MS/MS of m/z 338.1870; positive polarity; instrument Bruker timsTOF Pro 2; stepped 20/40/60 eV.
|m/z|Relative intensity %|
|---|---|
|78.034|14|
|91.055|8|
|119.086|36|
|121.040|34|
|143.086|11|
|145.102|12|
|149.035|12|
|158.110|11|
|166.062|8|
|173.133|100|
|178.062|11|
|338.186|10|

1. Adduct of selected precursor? [M+H]+
2. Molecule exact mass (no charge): 337.1790
3. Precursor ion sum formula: C20H24N3O2+
4. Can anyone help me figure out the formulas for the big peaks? 178.062 C8H8N3O2+, 173.133 C13H17+, 158.110 C12H14+, 149.035 C7H5N2O2+, 145.102 C11H13+, 121.040 C6H5N2O+, 119.086 C9H11+, 78.034 C5H4N+
5. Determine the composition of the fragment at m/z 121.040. C6H5N2O+
6. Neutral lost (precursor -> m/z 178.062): C12H16
7. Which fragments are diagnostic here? 91.055 = benzyl/tropylium
8. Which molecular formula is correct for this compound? C20H23N3O2
9. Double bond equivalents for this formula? 11
10. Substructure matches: amide; benzene ring; pyridine; piperidine
11. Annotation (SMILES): c1cc(C)c(C)c(C2CCCCN2C(=O)c2ccc(C(N)=O)cn2)c1
12. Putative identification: 6-[2-(2,3-dimethylphenyl)piperidine-1-carbonyl]pyridine-3-carboxamide
